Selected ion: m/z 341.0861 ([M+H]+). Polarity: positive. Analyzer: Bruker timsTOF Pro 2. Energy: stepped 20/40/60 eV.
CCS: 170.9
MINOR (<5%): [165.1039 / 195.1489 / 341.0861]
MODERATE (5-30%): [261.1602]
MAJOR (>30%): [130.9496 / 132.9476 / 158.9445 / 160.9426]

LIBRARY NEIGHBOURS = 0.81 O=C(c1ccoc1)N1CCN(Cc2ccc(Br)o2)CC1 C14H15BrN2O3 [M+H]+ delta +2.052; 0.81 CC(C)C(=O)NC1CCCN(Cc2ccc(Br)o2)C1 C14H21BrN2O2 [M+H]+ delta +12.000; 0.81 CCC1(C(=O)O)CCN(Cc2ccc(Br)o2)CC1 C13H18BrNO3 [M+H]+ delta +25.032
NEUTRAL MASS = 340.0786
FORMULA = C15H21BrN2O2
SMILES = O=C(C1CCCC1)N1CCC(NCc2ccc(Br)o2)C1
